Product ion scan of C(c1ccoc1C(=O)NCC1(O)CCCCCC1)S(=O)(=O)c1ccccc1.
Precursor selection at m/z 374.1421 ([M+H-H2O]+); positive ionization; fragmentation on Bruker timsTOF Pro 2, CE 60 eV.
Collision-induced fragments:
[97.011, 64]
[109.029, 64]
[124.040, 75]
[125.006, 100]
[128.063, 27]
[129.070, 38]
[136.040, 32]
[157.065, 32]
CCS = 189.7
